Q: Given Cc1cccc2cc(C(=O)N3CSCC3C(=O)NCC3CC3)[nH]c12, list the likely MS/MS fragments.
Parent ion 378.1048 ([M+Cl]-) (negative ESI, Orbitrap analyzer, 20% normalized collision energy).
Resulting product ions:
big peaks, > 30 %: 296.1402 [C17H18N3O2-] | mid-size peaks, 5–30 %: 93.9966,342.1279 [C18H20N3O2S-] | small peaks, ≤ 5 %: 315.0572
